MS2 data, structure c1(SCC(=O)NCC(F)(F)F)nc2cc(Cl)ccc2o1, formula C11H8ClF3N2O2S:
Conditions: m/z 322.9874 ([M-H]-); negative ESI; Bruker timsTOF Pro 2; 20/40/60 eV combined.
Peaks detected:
#m/z,abundance,assignment
68.996,3,CF3-
151.991,40,C7H3ClNO-
165.994,20,
167.986,6,
183.963,40,C7H3ClNOS-
201.987,3,
229.000,11,
249.006,100,
Ion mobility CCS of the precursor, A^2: 161.0
